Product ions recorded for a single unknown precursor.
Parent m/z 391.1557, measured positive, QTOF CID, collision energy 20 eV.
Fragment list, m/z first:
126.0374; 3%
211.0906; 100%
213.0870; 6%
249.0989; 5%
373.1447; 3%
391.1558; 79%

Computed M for [M+H]+: 391.1557 - 1.0073 = 390.1484
Mass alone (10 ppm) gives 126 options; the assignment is C17H22N6O3S, error +2.6 ppm, RDBE 10.
So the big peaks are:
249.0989 C11H13N4O3+, loss of C6H10N2S
211.0906 C10H15N2OS+, loss of C7H8N4O2
126.0374 C6H8NS+, loss of C11H15N5O3
Suggested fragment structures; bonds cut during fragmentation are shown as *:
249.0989 *C(=O)CCCn1cnc2c1c(=O)n(C)c(=O)n2C
211.0906 *CCCC(=O)NCCc1csc(C)n1
126.0374 *CCc1csc(C)n1
Identified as C(CCC(=O)NCCc1csc(C)n1)n1cnc2c1c(=O)n(C)c(=O)n2C (molecular formula C17H22N6O3S).
